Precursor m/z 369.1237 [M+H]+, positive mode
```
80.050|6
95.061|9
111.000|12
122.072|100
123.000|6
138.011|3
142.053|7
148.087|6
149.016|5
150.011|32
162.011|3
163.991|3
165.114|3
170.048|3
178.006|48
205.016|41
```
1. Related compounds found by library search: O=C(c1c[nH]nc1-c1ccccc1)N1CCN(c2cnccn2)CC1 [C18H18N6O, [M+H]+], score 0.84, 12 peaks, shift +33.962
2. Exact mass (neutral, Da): 368.1152
3. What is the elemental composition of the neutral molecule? C18H17ClN6O
4. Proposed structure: O=C(c1c[nH]nc1-c1ccc(Cl)cc1)N1CCN(c2ncccn2)CC1
5. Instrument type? Bruker timsTOF Pro 2
6. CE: 60 eV
7. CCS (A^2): 178.2
